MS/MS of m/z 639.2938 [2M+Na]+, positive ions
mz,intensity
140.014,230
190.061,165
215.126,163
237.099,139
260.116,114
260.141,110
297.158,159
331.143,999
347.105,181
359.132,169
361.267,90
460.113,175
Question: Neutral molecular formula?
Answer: C19H20N2O2
Question: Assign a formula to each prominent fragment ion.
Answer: 237.099 C13H14N2NaO+
Question: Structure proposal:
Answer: O=C(CNC(=O)C1CC=CCC1)Nc1cccc2ccccc12
Question: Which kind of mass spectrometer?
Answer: Bruker timsTOF Pro 2
Question: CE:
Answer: 60 eV
Question: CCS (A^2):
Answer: 255.5
